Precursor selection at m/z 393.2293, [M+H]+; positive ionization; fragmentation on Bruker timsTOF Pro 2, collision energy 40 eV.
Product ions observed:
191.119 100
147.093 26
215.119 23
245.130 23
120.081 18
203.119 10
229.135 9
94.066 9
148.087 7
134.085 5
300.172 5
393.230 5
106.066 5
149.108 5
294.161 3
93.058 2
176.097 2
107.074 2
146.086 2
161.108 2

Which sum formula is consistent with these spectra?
C23H28N4O2
SMILES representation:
COc1cccc(-n2nc(C)c(C3COCCN3Cc3ccnc(C)c3)c2C)c1
Record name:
3-[1-(3-methoxyphenyl)-3,5-dimethyl-1H-pyrazol-4-yl]-4-[(2-methylpyridin-4-yl)methyl]morpholine
